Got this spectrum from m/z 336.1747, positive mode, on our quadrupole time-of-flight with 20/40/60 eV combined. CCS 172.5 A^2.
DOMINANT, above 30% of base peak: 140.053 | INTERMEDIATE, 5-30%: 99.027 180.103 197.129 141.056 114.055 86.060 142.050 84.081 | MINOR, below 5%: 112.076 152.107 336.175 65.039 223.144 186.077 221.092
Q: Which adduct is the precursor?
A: [M+H]+
Q: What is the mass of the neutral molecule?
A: 335.1667
Q: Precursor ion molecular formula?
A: C17H26N3O2S+
Q: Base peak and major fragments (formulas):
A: 197.129 C10H17N2O2+, 180.103 C10H14NO2+, 140.053 C7H10NS+
Q: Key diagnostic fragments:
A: 84.081 = tetrahydropyridinium (piperidine type)
Q: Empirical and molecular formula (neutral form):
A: C17H25N3O2S
Q: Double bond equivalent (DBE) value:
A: 7
Q: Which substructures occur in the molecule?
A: amide; piperidine; thiazole
Q: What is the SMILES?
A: Cc1nc(C)c(C(C)NC(=O)C2CCCN(C(=O)C3CC3)C2)s1
